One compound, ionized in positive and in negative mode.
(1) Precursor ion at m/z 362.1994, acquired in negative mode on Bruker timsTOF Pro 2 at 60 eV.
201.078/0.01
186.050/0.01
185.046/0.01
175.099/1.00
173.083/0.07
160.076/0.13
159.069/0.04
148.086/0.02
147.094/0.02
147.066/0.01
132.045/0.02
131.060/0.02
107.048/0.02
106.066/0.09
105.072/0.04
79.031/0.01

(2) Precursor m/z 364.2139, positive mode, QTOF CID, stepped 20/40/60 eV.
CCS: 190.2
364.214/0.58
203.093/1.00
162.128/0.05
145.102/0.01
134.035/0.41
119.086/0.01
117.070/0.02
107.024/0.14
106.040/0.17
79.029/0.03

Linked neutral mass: 363.2067 from 362.1994 as [M-H]-; 363.2066 from 364.2139 as [M+H]+
formula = C21H25N5O
fragments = from the [M+H]+ precursor, 203.093 C10H11N4O+, 162.128 C11H16N+
smiles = c1c(NC(=O)N2CCCc3ccccc3CC2)ccc2nnc(C(C)C)n12
